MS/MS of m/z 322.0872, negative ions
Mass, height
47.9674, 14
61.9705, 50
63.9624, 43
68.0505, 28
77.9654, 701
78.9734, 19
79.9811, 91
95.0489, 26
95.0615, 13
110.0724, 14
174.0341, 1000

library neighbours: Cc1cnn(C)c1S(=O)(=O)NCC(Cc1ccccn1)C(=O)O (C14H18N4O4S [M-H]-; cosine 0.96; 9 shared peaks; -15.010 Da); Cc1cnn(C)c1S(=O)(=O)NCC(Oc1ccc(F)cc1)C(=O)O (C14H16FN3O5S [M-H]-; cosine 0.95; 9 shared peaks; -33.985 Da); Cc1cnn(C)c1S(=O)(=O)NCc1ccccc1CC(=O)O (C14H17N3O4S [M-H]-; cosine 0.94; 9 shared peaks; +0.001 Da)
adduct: [M-H]-
formula: C14H17N3O4S
fragments: 174.0341 C5H8N3O2S-, 79.9811 H2NO2S-, 77.9654 NO2S-, 63.9624 O2S-, 61.9705 NOS-
smiles: Cc1cnn(C)c1S(=O)(=O)NCC(C(=O)O)c1ccccc1
instrument: Orbitrap ID-X, MSn scans merged into one pseudo-MS2
collision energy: NCE 15/20/40/60 merged
